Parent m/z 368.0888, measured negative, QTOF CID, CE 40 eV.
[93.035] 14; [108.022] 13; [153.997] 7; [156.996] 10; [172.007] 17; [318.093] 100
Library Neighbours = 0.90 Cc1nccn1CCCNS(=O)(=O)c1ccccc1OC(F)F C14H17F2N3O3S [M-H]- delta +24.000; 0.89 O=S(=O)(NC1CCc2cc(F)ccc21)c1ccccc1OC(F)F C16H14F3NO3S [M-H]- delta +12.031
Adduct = [M-H]-
Formula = C16H17F2N3O3S
Precursor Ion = C16H16F2N3O3S-
Smiles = O=S(=O)(NC1CCN(c2ccccn2)C1)c1ccccc1OC(F)F
